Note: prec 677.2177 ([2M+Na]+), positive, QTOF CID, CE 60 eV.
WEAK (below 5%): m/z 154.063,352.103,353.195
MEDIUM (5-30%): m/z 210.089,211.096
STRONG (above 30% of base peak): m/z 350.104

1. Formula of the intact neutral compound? C15H21NO5S
2. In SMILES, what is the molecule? CC(C(=O)N1CCCc2ccccc21)S(=O)(=O)CC(O)CO
